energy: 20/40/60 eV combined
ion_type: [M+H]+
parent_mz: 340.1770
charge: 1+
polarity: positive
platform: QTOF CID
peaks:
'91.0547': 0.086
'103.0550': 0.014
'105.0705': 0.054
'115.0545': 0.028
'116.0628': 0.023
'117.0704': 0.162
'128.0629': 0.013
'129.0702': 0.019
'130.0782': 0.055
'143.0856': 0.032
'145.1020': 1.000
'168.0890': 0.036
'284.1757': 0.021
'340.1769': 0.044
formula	C18H21N5O2
diagnostic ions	91.0547 = benzyl/tropylium
rdbe	11
smiles	CC1(C(=O)N2CC(n3cc(C(N)=O)nn3)C2)CCCc2ccccc21
